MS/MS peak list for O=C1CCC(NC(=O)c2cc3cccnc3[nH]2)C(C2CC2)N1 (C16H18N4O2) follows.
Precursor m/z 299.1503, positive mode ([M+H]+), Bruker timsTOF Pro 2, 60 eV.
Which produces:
77.0387 : 4 "C6H5+", 90.0338 : 38 "C6H4N+", 117.0449 : 100 "C7H5N2+", 145.0399 : 38 "C8H5N2O+"
CCS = 179.9
